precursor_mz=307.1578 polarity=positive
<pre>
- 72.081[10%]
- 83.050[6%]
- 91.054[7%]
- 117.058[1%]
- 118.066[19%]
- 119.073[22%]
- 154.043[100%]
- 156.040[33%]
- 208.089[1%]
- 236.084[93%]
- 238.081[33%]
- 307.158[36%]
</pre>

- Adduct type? [M+H]+
- So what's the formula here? C17H23ClN2O
- From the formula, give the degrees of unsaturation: 7
- Output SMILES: O=C(NCC(c1ccccc1Cl)N1CCCC1)C1CCC1
- Which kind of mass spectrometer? Bruker timsTOF Pro 2
- CE: stepped 20/40/60 eV
- CCS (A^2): 171.3
